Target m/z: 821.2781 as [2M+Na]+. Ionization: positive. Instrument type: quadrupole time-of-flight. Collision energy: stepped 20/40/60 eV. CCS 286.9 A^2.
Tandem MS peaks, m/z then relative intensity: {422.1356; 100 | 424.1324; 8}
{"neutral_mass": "399.1462", "formula": "C20H22ClN5O2"}
